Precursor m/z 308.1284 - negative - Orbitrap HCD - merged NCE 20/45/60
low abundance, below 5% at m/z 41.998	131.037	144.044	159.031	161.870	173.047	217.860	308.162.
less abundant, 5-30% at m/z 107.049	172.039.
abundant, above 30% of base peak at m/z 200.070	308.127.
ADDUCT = [M-H]-
CANDIDATE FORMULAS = C14H20ClN5O (+0.1 ppm), C11H23N3O5S (-0.5 ppm), C7H19F4N7S (-0.7 ppm), C14H28ClNS2 (+1.6 ppm), C19H19NO3 (-2.6 ppm); 17 CHNOPSFCl formulas within 5 ppm
FORMULA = C19H19NO3
SMILES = O=c1c(CCCOCc2ccccc2)c(O)[nH]c2ccccc12
